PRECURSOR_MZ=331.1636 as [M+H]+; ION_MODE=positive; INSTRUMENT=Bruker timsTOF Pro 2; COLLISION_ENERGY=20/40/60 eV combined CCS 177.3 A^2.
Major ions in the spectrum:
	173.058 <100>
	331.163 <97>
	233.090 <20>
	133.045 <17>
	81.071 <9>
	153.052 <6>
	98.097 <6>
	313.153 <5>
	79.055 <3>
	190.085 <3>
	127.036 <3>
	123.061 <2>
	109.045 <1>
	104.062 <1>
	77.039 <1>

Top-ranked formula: C16H21F3N2O2. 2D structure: Cc1cc(C(F)(F)F)ccc1CNC(=O)NC1CCC(O)CC1.
